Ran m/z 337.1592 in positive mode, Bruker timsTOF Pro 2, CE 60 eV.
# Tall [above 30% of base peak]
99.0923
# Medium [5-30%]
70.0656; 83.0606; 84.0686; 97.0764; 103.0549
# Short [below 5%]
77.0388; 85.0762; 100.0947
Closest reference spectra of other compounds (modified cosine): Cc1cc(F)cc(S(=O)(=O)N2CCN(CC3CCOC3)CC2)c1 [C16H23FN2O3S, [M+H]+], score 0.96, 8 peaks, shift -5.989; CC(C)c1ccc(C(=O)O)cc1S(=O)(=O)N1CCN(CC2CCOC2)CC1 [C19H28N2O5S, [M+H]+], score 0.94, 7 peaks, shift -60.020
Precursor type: [M+H]+
Formulas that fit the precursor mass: C17H21F5O (+2.0 ppm), C17H24N2O3S (+3.5 ppm), C15H26F2N2S2 (+4.1 ppm); 48 CHNOPSFCl formulas within 10 ppm
Write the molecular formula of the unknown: C17H24N2O3S
Can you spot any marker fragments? 77.0388 = phenyl
Structure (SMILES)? S(=O)(=O)(c1ccc(C=C)cc1)N1CCN(CC2CCOC2)CC1
